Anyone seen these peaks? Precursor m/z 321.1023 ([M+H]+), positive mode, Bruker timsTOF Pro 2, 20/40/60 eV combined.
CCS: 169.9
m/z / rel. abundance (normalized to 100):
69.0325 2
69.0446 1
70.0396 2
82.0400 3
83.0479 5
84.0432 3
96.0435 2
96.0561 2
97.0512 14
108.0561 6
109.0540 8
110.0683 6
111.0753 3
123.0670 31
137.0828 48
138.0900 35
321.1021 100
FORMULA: C14H16N4O3S
SMILES: n1cnc2n1CC(C)CN2S(=O)(=O)c1ccc2c(c1)COC2
